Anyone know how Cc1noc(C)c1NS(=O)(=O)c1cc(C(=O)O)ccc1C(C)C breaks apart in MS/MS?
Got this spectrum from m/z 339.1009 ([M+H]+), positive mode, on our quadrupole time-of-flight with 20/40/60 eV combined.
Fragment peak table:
107.0492 100
135.0443 91
112.0637 83 C5H8N2O+
91.0547 77 C7H7+
209.0275 75 C10H9O3S+
135.0264 58 C8H7S+
191.0171 52 C10H7O2S+
227.0381 47 C10H11O4S+
149.0428 46 C9H9S+
192.0240 43 C10H8O2S+
321.0912 41 C15H17N2O4S+
339.1013 36 C15H19N2O5S+
134.0188 33 C8H6S+
147.0266 32 C9H7S+
77.0385 24 C6H5+
131.0490 19 C9H7O+
CCS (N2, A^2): 176.9
